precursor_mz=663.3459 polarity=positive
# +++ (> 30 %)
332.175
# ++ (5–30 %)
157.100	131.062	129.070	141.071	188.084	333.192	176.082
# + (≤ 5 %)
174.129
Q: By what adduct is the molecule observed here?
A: [2M+H]+
Q: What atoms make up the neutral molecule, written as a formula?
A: C21H21N3O
Q: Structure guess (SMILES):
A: c12ncccc1c(CC(=O)NCC1CC13CCc1ccccc13)c[nH]2
Q: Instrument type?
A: Bruker timsTOF Pro 2
Q: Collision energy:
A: 60 eV
Q: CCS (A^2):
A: 245.4
